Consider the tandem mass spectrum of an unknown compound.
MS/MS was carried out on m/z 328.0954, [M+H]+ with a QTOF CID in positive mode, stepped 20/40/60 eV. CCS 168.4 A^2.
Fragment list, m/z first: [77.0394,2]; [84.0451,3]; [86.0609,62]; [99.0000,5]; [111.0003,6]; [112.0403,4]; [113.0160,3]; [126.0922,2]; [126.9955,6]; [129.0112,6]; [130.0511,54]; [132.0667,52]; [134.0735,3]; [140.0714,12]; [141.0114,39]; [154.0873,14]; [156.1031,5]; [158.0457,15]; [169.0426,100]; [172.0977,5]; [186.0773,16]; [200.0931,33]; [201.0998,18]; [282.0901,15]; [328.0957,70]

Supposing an [M+H]+ ion, M works out to 328.0954 - 1.0073 = 327.0881 Da.
Mass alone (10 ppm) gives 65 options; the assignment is C15H18ClNO5, error +2.4 ppm, RDBE 7.
Annotated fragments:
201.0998 C9H15NO4+, loss of C6H4ClO
200.0931 C9H14NO4+, loss of C6H5ClO
169.0426 C9H10ClO+, loss of C6H9NO4
141.0114 C7H6ClO+, loss of C8H13NO4
132.0667 C5H10NO3+, loss of C10H9ClO2
130.0511 C5H8NO3+, loss of C10H11ClO2
86.0609 C4H8NO+, loss of C11H11ClO4
Substructure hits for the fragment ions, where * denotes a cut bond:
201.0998 *C(CC)C(=O)N1CCOC(C(=O)O)C1
200.0931 *C(CC)C(=O)N1CCOC(C(=O)O)C1
169.0426 *C(CC)Oc1ccccc1Cl
141.0114 *C(*)Oc1ccccc1Cl
Verdict: 4-[2-(2-chlorophenoxy)butanoyl]morpholine-2-carboxylic acid, formula C15H18ClNO5, SMILES CCC(Oc1ccccc1Cl)C(=O)N1CCOC(C(=O)O)C1.
